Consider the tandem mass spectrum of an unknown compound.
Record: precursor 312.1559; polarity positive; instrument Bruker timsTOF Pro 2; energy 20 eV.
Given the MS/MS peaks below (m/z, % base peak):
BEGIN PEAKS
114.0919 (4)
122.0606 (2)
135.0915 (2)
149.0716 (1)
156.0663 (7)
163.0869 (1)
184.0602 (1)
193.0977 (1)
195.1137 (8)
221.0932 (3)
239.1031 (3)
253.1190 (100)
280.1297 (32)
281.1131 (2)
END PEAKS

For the [M+H]+ case the neutral comes to 312.1559 - 1.0073 = 311.1486 Da.
Mass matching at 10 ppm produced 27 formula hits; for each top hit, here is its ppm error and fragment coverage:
C14H21N3O5 +1.6 ppm, 100%
C9H22ClN7O3 +4.4 ppm, 92%
C13H24F2NO3P +7.8 ppm, 94%
The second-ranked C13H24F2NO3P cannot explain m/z 221.0932, whereas C14H21N3O5 assigns it as C11H13N2O3+.
C14H21N3O5 (+1.6 ppm, RDBE 6) gives the best fit to the product ions.
So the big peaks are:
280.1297 C13H18N3O4+, loss of methanol (CH4O)
253.1190 C12H17N2O4+, loss of C2H5NO
195.1137 C10H15N2O2+, loss of C4H7NO3
156.0663 C7H10NO3+, loss of C7H12N2O2
114.0919 C6H12NO+, loss of C8H10N2O4
Each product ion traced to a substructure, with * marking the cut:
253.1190 *C1(COC)CCCN1C(=O)c1cc(COC)on1
114.0919 *N1CCCC1(*)COC
Hit: 2-(methoxymethyl)-1-[5-(methoxymethyl)-1,2-oxazole-3-carbonyl]-N-methylpyrrolidine-2-carboxamide, C14H21N3O5, CNC(=O)C1(COC)CCCN1C(=O)c1cc(COC)on1
